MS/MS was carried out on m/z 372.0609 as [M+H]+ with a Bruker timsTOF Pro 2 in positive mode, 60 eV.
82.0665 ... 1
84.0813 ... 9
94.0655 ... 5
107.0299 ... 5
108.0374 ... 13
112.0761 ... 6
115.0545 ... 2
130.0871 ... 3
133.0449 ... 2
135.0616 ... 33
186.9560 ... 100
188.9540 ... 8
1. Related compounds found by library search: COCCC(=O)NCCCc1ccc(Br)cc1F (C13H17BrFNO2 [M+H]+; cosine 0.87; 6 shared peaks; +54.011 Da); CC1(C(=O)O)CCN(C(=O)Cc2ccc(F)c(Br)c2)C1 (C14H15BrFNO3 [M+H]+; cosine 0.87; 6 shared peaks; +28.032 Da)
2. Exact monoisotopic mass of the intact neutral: 371.0532
3. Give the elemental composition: C16H19BrFNO3
4. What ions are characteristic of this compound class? 84.0813 = tetrahydropyridinium (piperidine type)
5. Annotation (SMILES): CC(Cc1ccc(F)c(Br)c1)C(=O)N1CCC(C(=O)O)CC1
